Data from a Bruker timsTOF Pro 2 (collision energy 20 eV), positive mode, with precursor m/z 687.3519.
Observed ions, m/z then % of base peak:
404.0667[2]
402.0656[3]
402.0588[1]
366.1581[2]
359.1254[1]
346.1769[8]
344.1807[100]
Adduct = [2M+H]+
Formula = C19H25N3OS
